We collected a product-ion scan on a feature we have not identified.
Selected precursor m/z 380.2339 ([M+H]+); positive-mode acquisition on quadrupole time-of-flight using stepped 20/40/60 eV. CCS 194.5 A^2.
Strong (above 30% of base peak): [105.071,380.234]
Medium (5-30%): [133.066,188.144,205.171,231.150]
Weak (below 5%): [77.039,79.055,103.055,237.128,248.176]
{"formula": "C23H29N3O2", "smiles": "Cc1ccccc1CN1CCC(NC(=O)NC2CCOc3ccccc32)CC1", "name": "1-(3,4-dihydro-2H-1-benzopyran-4-yl)-3-{1-[(2-methylphenyl)methyl]piperidin-4-yl}urea"}
